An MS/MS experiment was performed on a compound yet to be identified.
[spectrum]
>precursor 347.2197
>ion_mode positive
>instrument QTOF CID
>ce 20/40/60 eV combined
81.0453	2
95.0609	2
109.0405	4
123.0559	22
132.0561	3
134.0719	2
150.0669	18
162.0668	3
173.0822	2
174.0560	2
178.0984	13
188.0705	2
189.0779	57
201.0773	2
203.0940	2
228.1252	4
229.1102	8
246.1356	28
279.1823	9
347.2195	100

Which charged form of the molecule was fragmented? [M+H]+
How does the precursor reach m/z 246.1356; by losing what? C5H11NO
Elemental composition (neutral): C17H26N6O2
Anyone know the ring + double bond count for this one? 8
Functional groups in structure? amide; methoxy; tertiary amine; pyrrolidine; imidazole; pyrazole
Give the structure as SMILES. n1ccn(CCCNC(=O)c2nn(C)cc2CN2CCC(OC)C2)c1
